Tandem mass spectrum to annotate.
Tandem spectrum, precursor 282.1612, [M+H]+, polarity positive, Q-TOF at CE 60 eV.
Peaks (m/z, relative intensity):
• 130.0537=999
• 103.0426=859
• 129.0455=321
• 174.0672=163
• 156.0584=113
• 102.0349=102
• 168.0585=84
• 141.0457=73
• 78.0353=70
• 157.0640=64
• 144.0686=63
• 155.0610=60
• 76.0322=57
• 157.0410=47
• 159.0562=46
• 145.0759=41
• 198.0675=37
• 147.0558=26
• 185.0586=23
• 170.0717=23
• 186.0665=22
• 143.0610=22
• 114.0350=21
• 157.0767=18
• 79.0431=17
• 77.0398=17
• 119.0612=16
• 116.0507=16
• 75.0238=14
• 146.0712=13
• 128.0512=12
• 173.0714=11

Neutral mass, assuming [M+H]+: 282.1612 - 1.0073 = 281.1539 Da.
Searched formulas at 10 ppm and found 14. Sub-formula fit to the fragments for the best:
C17H19N3O +4.0 ppm, 100%
C7H17F2N9O +5.4 ppm, 85%
C10H16FN9 +9.4 ppm, 88%
Note: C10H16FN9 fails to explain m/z 156.0584, but C17H19N3O accounts for it as C9H6N3+.
Assigned: C17H19N3O; ppm error +4.0; rings + double bonds 10.
Taking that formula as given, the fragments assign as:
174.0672 C9H8N3O+, loss of C8H12
168.0585 C10H6N3+, loss of C7H14O
156.0584 C9H6N3+, loss of C8H14O
141.0457 C9H5N2+, loss of C8H15NO
130.0537 C8H6N2+, loss of C9H14NO
129.0455 C8H5N2+, loss of C9H15NO
103.0426 C7H5N+, loss of C10H15N2O
Assigned: N-{spiro[2.5]octan-1-yl}-1,6-naphthyridine-4-carboxamide / C17H19N3O / O=C(NC1CC12CCCCC2)c1ccnc2ccncc12
